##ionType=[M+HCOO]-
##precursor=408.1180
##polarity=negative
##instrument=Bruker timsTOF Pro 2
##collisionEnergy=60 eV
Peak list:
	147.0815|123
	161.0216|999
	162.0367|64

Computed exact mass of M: 363.1195. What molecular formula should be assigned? C18H16F3N3O2. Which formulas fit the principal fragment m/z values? 161.0216 C7H4F3O-. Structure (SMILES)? OC(COc1ccccc1C(F)(F)F)Cn1nccc1-c1ccncc1.
